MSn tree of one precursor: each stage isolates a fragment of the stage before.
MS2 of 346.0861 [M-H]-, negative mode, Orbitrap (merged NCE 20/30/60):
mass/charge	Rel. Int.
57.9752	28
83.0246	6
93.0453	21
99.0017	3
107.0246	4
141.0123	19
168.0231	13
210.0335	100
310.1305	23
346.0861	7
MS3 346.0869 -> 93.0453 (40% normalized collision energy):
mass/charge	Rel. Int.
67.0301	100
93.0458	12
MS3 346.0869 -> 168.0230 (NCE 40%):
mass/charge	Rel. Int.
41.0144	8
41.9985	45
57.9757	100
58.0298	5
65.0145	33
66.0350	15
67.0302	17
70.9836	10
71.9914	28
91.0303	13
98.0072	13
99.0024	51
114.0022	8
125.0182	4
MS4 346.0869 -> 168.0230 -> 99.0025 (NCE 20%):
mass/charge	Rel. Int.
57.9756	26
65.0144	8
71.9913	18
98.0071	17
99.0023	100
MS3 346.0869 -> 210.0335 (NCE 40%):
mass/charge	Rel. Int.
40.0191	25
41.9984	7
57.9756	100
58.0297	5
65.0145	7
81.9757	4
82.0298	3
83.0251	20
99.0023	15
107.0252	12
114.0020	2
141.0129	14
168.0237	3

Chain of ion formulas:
C16H16N3O4S- -(C10H10O3)-> C6H6N3OS- -(C3H3NO)-> C3H3N2S-
C16H16N3O4S- -(C8H8O2)-> C8H8N3O2S-
Formula	C16H17N3O4S
Smiles	COc1ccc2c(c1)OCCN(C(=O)c1csc(NC(C)=O)n1)C2
